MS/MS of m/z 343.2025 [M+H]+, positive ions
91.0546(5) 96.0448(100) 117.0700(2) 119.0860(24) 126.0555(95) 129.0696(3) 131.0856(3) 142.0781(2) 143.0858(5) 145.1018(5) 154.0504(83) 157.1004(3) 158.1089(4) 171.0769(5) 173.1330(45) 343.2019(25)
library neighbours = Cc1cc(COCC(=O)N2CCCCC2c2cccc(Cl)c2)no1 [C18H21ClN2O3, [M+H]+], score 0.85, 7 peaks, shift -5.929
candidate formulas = C20H26N2O3 (+2.6 ppm), C18H28F2N2S (+3.2 ppm), C15H26F4N2O2 (+6.4 ppm), C20H29ClF2 (+7.7 ppm); 39 CHNOPSFCl formulas within 10 ppm
formula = C20H26N2O3
smiles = Cc1cc(COCC(=O)N2CCCCC2c2cccc(C)c2C)no1
instrument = Bruker timsTOF Pro 2
collision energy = 20/40/60 eV combined
ccs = 183.9
